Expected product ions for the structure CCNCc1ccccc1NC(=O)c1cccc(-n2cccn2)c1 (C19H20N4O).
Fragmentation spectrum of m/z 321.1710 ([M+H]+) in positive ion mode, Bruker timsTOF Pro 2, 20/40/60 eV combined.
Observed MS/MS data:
77.039 (6, C6H5+), 104.050 (6, C7H6N+), 106.066 (5, C7H8N+), 116.050 (20, C8H6N+), 117.048 (7), 132.045 (72, C8H6NO+), 142.053 (7, C9H6N2+), 143.061 (39, C9H7N2+), 157.076 (8, C10H9N2+), 171.056 (35, C10H7N2O+), 276.114 (100, C17H14N3O+), 321.172 (15, C19H21N4O+)
CCS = 182.9
